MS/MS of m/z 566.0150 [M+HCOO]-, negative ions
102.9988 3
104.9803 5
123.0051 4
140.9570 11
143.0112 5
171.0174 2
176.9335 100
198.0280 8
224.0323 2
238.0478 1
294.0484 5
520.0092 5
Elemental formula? C20H16Cl2F3N3O4S. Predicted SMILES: OCC1OC(Sc2ccc(Cl)c(Cl)c2)C(O)C(n2cc(-c3cc(F)c(F)c(F)c3)nn2)C1O. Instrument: Orbitrap ID-X, MSn scans merged into one pseudo-MS2. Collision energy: merged NCE 15/20/40/60.
